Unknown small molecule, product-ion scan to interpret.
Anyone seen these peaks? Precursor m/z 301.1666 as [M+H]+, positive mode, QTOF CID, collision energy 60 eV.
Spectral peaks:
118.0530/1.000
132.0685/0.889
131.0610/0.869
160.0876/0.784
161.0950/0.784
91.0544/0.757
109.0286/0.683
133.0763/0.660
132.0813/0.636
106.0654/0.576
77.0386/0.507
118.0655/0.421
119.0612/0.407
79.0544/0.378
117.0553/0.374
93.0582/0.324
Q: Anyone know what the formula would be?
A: C16H20N4O2
Q: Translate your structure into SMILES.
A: C1CCC(c2ccc(N(C)C)nn2)N1C(=O)c1occc1C
